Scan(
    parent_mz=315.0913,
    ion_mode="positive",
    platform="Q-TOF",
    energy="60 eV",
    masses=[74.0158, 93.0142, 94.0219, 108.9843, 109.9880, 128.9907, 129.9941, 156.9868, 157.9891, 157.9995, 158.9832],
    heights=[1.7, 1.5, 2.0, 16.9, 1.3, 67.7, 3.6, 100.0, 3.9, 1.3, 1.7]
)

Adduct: [M+H]+. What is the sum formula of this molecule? C14H16ClFN2O3. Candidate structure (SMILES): CC(C(=O)O)N1CCN(C(=O)c2c(F)cccc2Cl)CC1. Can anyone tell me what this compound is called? 2-[4-(2-chloro-6-fluorobenzoyl)piperazin-1-yl]propanoic acid.
